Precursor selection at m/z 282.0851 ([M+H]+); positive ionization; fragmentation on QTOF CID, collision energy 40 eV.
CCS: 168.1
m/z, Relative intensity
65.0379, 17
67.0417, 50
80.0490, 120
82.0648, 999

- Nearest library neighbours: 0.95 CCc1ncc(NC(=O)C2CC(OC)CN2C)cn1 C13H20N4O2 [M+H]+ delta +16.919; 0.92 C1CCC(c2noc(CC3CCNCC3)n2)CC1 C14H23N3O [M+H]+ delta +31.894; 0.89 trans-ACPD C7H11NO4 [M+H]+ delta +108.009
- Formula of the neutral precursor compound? C13H10F3N3O
- Rings/DBs: 9
- SMILES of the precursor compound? Fc1cc(-c2noc(C3NCC4CC43)n2)cc(F)c1F
